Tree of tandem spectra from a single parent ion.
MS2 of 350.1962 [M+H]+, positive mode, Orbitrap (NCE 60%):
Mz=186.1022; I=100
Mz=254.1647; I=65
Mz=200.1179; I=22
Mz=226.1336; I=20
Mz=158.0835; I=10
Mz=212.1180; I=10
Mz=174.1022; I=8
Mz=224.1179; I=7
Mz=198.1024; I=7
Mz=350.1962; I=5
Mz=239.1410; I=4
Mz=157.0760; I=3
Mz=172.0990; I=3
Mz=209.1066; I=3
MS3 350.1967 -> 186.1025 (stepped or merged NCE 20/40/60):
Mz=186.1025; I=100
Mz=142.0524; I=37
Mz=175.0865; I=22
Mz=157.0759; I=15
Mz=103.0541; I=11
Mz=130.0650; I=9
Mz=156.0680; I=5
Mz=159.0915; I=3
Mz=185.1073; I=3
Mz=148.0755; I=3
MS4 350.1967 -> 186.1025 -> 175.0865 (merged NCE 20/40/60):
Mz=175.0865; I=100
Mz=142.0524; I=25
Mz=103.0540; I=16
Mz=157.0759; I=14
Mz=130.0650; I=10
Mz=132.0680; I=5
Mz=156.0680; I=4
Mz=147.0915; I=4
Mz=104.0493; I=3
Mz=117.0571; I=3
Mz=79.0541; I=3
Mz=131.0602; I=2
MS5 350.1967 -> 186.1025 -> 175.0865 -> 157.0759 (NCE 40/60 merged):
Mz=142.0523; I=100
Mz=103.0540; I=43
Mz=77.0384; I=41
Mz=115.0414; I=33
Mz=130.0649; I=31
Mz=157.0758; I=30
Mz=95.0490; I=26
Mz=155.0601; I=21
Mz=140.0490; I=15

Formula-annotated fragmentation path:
C20H24N5O+ -(C9H12N2O)-> C11H12N3+
formula: C20H23N5O
smiles: Cc1cc(C)c2ccc(N3CCC(COc4cnccn4)CC3)nc2n1
